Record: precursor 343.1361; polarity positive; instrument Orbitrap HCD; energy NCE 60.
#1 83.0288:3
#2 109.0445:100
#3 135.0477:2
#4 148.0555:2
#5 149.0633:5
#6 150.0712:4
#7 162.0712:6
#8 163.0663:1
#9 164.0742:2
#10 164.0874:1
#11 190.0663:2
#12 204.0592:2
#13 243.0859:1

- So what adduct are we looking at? [M+H]+
- Which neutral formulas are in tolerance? C18H16F2N4O (-1.2 ppm), C13H22N6OS2 (-2.4 ppm), C17H20F2O5 (+2.8 ppm); 33 CHNOPSFCl formulas within 5 ppm
- Which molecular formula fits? C18H16F2N4O
- Fragment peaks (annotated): 109.0445 C7H6F+
- Compound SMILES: Cc1ccc(F)cc1-n1nnc(C(=O)NCc2ccccc2F)c1C
- Compound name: N-(2-fluorobenzyl)-1-(5-fluoro-2-methylphenyl)-5-methyl-1H-1,2,3-triazole-4-carboxamide
